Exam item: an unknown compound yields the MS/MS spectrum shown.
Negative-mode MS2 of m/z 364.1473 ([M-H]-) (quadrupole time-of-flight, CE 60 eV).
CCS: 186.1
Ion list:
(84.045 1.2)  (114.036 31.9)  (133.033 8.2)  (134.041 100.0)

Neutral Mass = 365.1540
Precursor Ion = C21H19FN3O2-
Fragments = 134.041 C8H5FN-, 133.033 C8H4FN-
Formula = C21H20FN3O2
Rdbe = 13
Groups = amide; lactam; benzene ring; indole; aryl fluoride
Smiles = CC(NC(=O)c1cc2cc(F)ccc2[nH]1)c1cccc(N2CCCC2=O)c1
